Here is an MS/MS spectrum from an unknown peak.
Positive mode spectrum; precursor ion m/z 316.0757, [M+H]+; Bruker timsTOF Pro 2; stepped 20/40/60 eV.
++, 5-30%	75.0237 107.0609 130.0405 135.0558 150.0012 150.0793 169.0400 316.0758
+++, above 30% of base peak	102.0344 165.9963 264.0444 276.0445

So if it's [M+H]+, the molecule itself is 316.0757 - 1.0073 = 315.0684 Da.
Within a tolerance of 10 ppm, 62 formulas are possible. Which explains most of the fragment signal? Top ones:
C15H11ClFN5 -0.9 ppm, 78%
C13H7F2N7O +1.3 ppm, 78%
C15H13N3O3S +2.1 ppm, 98%
C11H12F2N5O2P -3.9 ppm, 81%
C10H14ClN7OS +4.8 ppm, 92%
Chosen: C15H13N3O3S. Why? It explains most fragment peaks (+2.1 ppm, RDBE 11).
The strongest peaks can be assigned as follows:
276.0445 C12H10N3O3S+, loss of C3H4
264.0444 C11H10N3O3S+, loss of C4H4
165.9963 C7H4NO2S+, loss of C8H10N2O
150.0793 C8H10N2O+, loss of C7H4NO2S
150.0012 C7H4NOS+, loss of C8H10N2O2
135.0558 C7H7N2O+, loss of C8H7NO2S
107.0609 C6H7N2+, loss of C9H7NO3S
102.0344 C7H4N+, loss of C8H10N2O3S
75.0237 C6H3+, loss of C9H11N3O3S
Give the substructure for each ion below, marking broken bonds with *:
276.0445 *CN(c1cc(C)on1)S(=O)(=O)c1cccc(C#N)c1
264.0444 *N(c1cc(C)on1)S(=O)(=O)c1cccc(C#N)c1
165.9963 *S(=O)(=O)c1cccc(C#N)c1
150.0793 *N(CC#CC)c1cc(C)on1
Identified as CC#CCN(c1cc(C)on1)S(=O)(=O)c1cccc(C#N)c1 (molecular formula C15H13N3O3S).
